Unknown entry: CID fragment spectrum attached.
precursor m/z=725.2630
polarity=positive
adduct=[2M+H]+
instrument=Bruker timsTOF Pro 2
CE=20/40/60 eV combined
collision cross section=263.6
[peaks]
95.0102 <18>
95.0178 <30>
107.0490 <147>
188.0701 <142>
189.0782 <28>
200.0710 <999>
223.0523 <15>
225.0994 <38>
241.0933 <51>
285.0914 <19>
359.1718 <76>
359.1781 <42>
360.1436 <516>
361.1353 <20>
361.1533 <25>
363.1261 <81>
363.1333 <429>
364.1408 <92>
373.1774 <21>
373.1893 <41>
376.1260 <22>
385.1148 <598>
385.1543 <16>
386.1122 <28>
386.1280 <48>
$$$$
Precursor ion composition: C42H37N4O8+. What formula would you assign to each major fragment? 363.1333 C21H19N2O4+, 200.0710 C12H10NO2+, 188.0701 C11H10NO2+, 107.0490 C7H7O+. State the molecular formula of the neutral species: C21H18N2O4. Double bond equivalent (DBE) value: 14. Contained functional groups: amide; benzene ring; furan. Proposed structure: O=C(Nc1ccc(CNC(=O)C2Cc3ccccc3O2)cc1)c1ccco1. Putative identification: N-{[4-(furan-2-amido)phenyl]methyl}-2,3-dihydro-1-benzofuran-2-carboxamide.
